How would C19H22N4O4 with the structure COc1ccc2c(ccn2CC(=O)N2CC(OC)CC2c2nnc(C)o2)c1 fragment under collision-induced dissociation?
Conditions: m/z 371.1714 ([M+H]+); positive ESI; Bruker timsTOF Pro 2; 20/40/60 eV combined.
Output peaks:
117.058 371 C8H7N+
145.053 169
160.076 999 C10H10NO+
196.109 130 C9H14N3O2+
259.145 33 C15H19N2O2+
287.140 69 C16H19N2O3+
371.172 298 C19H23N4O4+
